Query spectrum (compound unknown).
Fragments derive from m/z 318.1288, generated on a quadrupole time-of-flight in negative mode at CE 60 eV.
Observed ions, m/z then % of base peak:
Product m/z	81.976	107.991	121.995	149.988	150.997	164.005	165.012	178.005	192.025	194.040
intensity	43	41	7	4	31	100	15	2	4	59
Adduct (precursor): [M-H]-
What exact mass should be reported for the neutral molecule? 319.1354
Formula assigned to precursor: C16H20N3O2S-
Determine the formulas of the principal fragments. 194.040 C8H8N3OS-, 192.025 C8H6N3OS-, 165.012 C7H5N2OS-, 164.005 C7H4N2OS-, 150.997 C6H3N2OS-, 149.988 C6H2N2OS-, 121.995 C5H2N2S-
Lost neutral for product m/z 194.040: C8H12O
Assigned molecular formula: C16H21N3O2S
Annotated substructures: amide, thiophene, pyrimidine
Inferred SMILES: CN(Cc1nc2ccsc2c(=O)[nH]1)C(=O)CCC1CCCC1
